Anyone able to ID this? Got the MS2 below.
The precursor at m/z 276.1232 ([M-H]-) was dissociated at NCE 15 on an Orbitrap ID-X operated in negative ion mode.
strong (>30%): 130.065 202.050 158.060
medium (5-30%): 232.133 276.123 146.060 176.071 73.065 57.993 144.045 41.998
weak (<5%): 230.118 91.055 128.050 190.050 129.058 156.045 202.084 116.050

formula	C15H19NO4
smiles	CC(C)(C)OC(=O)NC1(C(=O)O)CCc2ccccc21
